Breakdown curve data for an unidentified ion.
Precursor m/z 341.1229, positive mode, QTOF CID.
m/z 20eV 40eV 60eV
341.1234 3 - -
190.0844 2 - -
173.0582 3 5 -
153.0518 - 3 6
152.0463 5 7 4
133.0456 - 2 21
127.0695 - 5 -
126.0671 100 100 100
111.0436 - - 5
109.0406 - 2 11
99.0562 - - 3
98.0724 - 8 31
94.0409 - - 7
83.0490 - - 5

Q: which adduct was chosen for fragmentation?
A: [M+H]+
Q: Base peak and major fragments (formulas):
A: 98.0724 C4H8N3+
Q: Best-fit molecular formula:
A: C15H15F3N4O2
Q: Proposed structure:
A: Cn1ccnc(NC(=O)NCc2ccccc2CC(F)(F)F)c1=O
